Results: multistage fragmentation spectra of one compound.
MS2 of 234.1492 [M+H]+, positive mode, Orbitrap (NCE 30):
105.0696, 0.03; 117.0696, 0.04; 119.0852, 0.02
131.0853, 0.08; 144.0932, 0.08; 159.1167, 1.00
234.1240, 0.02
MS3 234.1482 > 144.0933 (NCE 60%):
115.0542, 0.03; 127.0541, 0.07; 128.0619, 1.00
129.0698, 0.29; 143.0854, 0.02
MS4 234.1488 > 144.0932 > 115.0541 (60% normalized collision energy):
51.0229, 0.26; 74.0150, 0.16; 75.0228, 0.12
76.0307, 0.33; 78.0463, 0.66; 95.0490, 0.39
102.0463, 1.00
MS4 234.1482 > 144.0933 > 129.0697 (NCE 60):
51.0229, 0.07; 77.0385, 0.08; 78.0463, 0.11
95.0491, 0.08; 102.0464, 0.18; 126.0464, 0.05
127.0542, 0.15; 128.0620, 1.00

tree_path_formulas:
C14H20NO2+ -(C3H8NO2)-> C11H12+ -(C2H5)-> C9H7+
C14H20NO2+ -(C3H8NO2)-> C11H12+ -(CH3)-> C10H9+
Q: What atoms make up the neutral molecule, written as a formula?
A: C14H19NO2
Q: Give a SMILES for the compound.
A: Cc1cccc(C2CCCN2CC(=O)O)c1C
